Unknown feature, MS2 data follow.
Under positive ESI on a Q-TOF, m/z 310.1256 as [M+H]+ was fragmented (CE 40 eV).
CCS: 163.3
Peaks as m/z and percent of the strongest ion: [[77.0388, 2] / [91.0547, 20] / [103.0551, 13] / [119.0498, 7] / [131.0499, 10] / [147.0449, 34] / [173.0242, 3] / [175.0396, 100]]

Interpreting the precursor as [M+H]+ gives M = 310.1256 - 1.0073, i.e. 309.1183 Da.
33 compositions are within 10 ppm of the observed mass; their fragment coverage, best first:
C11H15N7O4 -0.7 ppm, 100%
C13H18F3NO4 -1.5 ppm, 100%
C16H17F2NO3 +2.2 ppm, 100%
The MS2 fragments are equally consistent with C16H17F2NO3 and with C11H15N7O4; C16H17F2NO3 is the formula (+2.2 ppm, RDBE 8).
Main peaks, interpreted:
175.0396 C10H7O3+, loss of C6H11F2N
91.0547 C7H7+, loss of C9H11F2NO3
This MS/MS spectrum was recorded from OC(=O)c1oc2ccccc2c1CN(CC(F)F)C1CCC1, which has the formula C16H17F2NO3.
